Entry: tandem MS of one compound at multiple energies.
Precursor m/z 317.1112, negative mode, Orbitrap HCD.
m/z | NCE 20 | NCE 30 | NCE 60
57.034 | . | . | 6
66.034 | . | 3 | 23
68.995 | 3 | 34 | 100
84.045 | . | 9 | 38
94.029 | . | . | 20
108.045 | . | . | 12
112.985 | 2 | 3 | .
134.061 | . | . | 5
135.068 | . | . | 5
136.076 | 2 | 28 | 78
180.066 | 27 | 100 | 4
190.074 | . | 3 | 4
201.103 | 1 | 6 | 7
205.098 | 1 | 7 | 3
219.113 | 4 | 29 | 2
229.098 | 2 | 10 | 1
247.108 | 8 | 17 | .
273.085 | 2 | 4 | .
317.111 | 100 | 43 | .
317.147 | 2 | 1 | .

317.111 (C14H16F3N2O3-) is most intense at low collision energy but is overtaken by 68.995 (CF3-) at high collision energy.
Adduct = [M-H]-
Formula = C14H17F3N2O3
Smiles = CC(C)c1ccc(C(=O)N2CCOC(C(F)(F)F)C2)c(=O)[nH]1
